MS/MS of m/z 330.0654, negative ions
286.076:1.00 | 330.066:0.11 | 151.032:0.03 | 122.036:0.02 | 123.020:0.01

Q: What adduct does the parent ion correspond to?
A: [M-H]-
Q: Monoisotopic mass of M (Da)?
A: 331.0724
Q: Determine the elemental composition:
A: C16H14ClN3O3
Q: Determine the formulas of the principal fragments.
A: 286.076 C15H13ClN3O-
Q: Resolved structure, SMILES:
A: O=C(O)c1cnc(C(=O)N2CCCC2c2ccccc2Cl)cn1
Q: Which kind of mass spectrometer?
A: Bruker timsTOF Pro 2
Q: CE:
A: 20 eV
Q: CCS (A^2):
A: 185.1
